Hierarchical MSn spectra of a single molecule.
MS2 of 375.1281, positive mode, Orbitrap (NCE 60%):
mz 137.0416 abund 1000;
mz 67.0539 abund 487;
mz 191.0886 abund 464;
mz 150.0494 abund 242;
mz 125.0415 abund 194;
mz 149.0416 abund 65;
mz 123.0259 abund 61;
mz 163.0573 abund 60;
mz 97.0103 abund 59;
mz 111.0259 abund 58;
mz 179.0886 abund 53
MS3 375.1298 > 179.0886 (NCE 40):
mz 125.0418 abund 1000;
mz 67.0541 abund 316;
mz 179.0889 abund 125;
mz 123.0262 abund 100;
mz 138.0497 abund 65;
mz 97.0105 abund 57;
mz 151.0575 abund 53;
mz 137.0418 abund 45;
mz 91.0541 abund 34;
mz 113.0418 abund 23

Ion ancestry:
C20H24ClN2OS+ -(C9H9ClN2O)-> C11H15S+
Adduct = [M+H-H2O]+
Formula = C20H25ClN2O2S
Smiles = c1cc(Cl)ccc1CNC(=O)NCC1(c2ccc(C(C)O)s2)CCCC1
